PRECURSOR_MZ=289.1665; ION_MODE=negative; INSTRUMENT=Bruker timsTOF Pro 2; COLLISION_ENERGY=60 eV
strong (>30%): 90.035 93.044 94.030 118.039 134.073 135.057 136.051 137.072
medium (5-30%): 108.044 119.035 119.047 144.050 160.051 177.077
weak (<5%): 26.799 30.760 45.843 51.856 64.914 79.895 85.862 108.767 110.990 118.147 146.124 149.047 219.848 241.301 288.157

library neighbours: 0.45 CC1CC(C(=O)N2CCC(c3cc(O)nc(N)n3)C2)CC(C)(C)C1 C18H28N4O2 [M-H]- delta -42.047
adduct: [M-H]-
neutral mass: 290.1743
candidate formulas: C15H30OS2 (-0.1 ppm), C10H23ClN8 (+1.2 ppm), C15H22N4O2 (-1.7 ppm), C10H22F4N4O (+2.8 ppm), C14H26O6 (+2.9 ppm); 13 CHNOPSFCl formulas within 10 ppm
formula: C15H22N4O2
smiles: C=C(C)CC(C)C(=O)N1CCC(c2cc(O)nc(N)n2)C1
name: 1-[3-(2-amino-6-hydroxypyrimidin-4-yl)pyrrolidin-1-yl]-2,4-dimethylpent-4-en-1-one
